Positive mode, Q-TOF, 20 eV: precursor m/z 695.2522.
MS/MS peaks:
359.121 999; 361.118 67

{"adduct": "[2M+Na]+", "formula": "C17H21FN2O2S"}
